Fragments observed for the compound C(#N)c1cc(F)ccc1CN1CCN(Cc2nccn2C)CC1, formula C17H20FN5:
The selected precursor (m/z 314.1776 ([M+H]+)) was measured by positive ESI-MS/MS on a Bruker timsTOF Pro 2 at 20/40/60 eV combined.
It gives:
large [above 30% of base peak] at m/z 95.0607 [C5H7N2+] / 98.0842 [C5H10N2+] / 314.1784 [C17H21FN5+].
medium [5-30%] at m/z 134.0403 [C8H5FN+] / 232.1251 [C13H15FN3+].
small [below 5%] at m/z 83.0607 [C4H7N2+] / 97.0764 [C5H9N2+] / 189.0825 [C11H10FN2+].
CCS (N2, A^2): 170.8
